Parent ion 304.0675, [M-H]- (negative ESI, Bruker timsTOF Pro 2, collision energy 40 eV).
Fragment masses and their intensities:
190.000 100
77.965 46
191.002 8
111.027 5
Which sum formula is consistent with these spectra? C12H19NO4S2
Predicted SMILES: Cc1cc(S(=O)(=O)NCC(C(=O)O)C(C)C)sc1C
